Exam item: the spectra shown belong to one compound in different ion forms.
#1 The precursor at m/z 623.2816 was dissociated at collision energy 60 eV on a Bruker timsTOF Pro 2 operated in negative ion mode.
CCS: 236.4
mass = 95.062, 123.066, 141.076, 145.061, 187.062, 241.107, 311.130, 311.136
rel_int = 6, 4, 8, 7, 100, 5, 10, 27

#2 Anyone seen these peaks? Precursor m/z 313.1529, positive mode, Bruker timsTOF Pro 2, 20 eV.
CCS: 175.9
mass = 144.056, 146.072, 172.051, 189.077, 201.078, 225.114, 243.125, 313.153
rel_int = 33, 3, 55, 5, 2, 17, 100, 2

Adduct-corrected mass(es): 312.1444 from 623.2816 as [2M-H]-; 312.1456 from 313.1529 as [M+H]+.
Neutral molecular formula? C14H16N8O
Assigned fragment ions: from the [M+H]+ precursor, 243.125 C13H15N4O+, 225.114 C13H13N4+, 189.077 C9H9N4O+, 172.051 C9H6N3O+, 144.056 C8H6N3+
2D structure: CCCC(NC(=O)c1cccc(-n2cccn2)n1)c1nnn[nH]1
